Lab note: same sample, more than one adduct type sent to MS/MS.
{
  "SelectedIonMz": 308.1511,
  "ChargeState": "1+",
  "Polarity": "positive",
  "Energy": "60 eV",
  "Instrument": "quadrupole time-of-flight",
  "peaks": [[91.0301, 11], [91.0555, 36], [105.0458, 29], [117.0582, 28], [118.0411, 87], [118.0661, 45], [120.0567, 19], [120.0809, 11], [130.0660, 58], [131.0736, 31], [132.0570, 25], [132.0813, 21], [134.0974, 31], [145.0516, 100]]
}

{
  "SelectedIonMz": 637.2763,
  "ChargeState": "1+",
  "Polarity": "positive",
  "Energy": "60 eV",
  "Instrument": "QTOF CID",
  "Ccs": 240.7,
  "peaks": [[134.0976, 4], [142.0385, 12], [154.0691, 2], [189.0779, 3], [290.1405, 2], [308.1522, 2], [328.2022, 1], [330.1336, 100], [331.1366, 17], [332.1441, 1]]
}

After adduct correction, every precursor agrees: 307.1438 from 308.1511 as [M+H]+, 307.1435 from 637.2763 as [2M+Na]+.
{"formula": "C17H17N5O", "fragments": "from the [M+H]+ precursor, 145.0516 C7H5N4+, 130.0660 C9H8N+, 118.0661 C8H8N+, 118.0411 C6H4N3+, 91.0555 C7H7+", "smiles": "CN1CCN(C(=O)c2nccn3ccnc23)Cc2ccccc21"}
